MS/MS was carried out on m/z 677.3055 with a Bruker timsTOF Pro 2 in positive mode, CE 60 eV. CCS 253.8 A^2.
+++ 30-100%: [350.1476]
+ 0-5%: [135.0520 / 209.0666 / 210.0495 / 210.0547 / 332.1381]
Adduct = [2M+Na]+
Formula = C18H21N3O3
Smiles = COCC1(C(N)=O)CCCN1C(=O)c1ccc2cc(C)ccc2n1
